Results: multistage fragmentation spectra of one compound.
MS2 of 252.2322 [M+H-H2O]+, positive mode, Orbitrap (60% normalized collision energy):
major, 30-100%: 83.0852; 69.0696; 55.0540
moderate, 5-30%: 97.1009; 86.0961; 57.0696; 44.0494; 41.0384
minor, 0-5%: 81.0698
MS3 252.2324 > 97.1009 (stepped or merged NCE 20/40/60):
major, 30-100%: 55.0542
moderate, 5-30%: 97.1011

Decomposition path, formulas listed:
C16H30NO+ -(C9H17NO)-> C7H13+
{"formula": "C16H31NO2", "smiles": "CCCCC1CCC(C(=O)NCC(C)(O)CC)CC1"}
